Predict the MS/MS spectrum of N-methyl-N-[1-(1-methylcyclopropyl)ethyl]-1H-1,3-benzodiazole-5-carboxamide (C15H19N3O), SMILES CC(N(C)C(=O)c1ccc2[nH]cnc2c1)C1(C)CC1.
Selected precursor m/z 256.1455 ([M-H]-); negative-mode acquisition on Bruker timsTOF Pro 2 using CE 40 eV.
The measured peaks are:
dominant | 116.038; 172.051; 200.082
intermediate | 115.030; 174.067; 185.059; 186.067; 256.145
minor | 143.061; 144.032; 170.035; 226.099; 240.114
